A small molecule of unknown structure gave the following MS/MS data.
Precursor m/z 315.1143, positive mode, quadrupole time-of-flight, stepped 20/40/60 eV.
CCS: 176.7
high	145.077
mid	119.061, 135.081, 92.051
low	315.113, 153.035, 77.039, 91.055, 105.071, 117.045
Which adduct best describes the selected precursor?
[M+H]+
Provide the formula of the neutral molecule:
C17H15FN2O3
Groups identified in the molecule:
ester; methoxy; benzene ring; pyridine; imidazole; aryl fluoride
Putative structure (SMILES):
COc1ccc(C(=O)OCc2cn3cc(C)ccc3n2)cc1F
